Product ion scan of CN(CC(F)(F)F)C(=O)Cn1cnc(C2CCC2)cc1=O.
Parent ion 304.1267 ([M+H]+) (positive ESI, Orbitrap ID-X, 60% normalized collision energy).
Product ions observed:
55.0176 [979] (C3H3O+)
68.0492 [237] (C4H6N+)
96.0441 [1000]
112.0365 [181] (C3H5F3N+)
126.0522 [242] (C4H7F3N+)
135.0550 [250] (C7H7N2O+)
153.0655 [406]
154.0471 [418] (C5H7F3NO+)
